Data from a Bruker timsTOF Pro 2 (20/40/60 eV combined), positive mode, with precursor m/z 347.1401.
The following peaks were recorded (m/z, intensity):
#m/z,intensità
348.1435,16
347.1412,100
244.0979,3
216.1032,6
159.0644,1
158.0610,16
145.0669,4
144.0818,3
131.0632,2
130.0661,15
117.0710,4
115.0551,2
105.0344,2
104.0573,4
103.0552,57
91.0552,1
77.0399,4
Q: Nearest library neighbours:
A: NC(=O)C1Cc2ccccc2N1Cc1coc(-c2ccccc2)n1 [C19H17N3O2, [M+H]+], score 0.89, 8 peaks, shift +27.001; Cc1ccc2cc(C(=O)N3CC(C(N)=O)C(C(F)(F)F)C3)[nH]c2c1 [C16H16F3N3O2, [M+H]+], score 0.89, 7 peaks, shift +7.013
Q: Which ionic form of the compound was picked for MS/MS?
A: [M+H]+
Q: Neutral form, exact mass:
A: 346.1317
Q: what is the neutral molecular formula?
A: C21H18N2O3
Q: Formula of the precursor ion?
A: C21H19N2O3+
Q: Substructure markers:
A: 77.0399 = phenyl
Q: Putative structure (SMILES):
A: CC1(c2ccccc2)CC(=O)N(Cc2coc(-c3ccccc3)n2)C1=O
